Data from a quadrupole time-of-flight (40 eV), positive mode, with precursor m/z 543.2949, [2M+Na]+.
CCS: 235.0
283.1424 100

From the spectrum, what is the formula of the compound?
C15H20N2O2
Rings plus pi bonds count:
7
